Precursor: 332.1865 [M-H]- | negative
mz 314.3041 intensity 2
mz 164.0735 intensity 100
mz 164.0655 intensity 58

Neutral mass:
333.1940
Formulas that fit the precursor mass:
C19H27NO4 (-0.7 ppm), C20H28FNS (+3.4 ppm), C15H31N3OS2 (+8.8 ppm), C9H26ClF2N9 (-9.0 ppm); 20 CHNOPSFCl formulas within 10 ppm
Elemental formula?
C19H27NO4
Detected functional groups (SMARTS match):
amide, phenol, alcohol, benzene ring, piperidine
Molecular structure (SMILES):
CCOC1CC(O)C12CCN(C(=O)c1ccc(CC)cc1O)CC2
Which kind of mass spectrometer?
Bruker timsTOF Pro 2
Energy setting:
40 eV
Collision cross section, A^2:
195.8
